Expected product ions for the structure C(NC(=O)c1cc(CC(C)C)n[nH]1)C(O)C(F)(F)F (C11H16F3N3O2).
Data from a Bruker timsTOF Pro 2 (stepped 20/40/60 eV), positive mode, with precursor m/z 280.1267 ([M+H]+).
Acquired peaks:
80.037[7] C4H4N2+ | 108.032[14] C5H4N2O+ | 151.087[100] | 262.117[2] C11H15F3N3O+ | 280.127[8] C11H17F3N3O2+
CCS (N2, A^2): 161.6
